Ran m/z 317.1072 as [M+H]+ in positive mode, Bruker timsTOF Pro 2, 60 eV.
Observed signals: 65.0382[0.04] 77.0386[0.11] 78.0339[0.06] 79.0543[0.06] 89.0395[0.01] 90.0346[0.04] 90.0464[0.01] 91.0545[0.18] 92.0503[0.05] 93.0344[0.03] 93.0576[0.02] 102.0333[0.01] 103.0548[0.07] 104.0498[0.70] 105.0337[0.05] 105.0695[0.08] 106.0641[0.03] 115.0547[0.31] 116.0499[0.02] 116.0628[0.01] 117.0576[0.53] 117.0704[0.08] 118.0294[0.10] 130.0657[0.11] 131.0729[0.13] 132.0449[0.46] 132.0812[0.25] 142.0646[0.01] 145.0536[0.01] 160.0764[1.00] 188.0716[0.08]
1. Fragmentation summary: 160.0764 C10H10NO+, 132.0449 C8H6NO+, 117.0576 C8H7N+, 115.0547 C9H7+, 104.0498 C7H6N+
2. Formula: C15H16N4O2S
3. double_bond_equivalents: 10
4. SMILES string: CCc1nnc(NC(=O)c2cccc(N3CCCC3=O)c2)s1
